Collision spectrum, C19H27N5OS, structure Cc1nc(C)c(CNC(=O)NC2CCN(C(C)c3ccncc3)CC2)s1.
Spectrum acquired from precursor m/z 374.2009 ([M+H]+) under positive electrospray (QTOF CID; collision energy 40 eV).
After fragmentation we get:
- 84.081=222 <C5H10N+>
- 106.065=1000 <C7H8N+>
- 114.037=357 <C5H8NS+>
- 126.038=817 <C6H8NS+>
- 127.087=205 <C6H11N2O+>
- 169.042=195 <C7H9N2OS+>
- 189.139=315 <C12H17N2+>
- 232.145=417 <C13H18N3O+>
CCS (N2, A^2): 191.5
